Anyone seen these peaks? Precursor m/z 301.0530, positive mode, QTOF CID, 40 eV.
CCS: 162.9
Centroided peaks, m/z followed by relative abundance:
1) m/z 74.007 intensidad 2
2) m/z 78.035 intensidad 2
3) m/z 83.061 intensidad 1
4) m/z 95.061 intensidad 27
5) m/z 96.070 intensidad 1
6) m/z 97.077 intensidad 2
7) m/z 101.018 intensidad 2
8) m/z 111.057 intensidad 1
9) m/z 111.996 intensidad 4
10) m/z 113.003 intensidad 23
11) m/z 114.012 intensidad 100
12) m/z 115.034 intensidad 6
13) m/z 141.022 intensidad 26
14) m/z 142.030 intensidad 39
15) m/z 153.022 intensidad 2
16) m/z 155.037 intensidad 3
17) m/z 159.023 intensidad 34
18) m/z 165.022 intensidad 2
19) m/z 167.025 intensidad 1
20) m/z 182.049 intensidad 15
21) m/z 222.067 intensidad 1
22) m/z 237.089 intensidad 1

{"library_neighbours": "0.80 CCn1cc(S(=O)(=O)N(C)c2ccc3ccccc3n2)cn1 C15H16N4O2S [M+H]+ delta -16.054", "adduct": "[M+H]+", "neutral_mass": "300.0448", "candidate_formulas": "C7H14FN4O4PS (-0.1 ppm), C11H13ClN4O2S (+3.2 ppm), C10H15Cl2FN2O3 (+4.5 ppm), C12H8N6O2S (+9.3 ppm), C9H12F3N2O4P (-9.8 ppm); 66 CHNOPSFCl formulas within 10 ppm", "formula": "C11H13ClN4O2S", "fragments": "159.023 C5H7N2O2S+, 115.034 C4H7N2S+, 95.061 C5H7N2+", "smiles": "Cc1nc(S(=O)(=O)N(C)c2ccc(Cl)cn2)cn1C"}
